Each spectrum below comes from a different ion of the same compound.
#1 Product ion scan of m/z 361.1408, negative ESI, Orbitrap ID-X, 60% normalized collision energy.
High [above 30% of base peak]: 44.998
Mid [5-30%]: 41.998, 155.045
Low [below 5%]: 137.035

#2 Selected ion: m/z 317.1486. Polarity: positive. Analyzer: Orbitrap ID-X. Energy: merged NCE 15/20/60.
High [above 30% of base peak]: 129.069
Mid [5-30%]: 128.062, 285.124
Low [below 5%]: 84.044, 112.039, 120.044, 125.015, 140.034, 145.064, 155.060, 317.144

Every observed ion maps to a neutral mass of 316.1426 from 361.1408 as [M+HCOO]-, 316.1413 from 317.1486 as [M+H]+.
Molecular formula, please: C17H20N2O4
Which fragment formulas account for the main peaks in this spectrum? from the [M+H]+ precursor, 285.124 C16H17N2O3+; 129.069 C10H9+; 128.062 C10H8+
Structure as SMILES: C(NC(=O)CN1C(=O)CCC1=O)C1(OC)Cc2ccccc2C1
